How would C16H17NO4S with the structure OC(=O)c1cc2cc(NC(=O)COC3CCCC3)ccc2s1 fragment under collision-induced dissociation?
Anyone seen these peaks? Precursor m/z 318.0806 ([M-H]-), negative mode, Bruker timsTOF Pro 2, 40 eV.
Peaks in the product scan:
274.0898:999[C15H16NO2S-] 147.0148:301[C8H5NS-] 148.0226:161[C8H6NS-] 174.0015:34[C9H4NOS-] 146.0081:23[C8H4NS-]
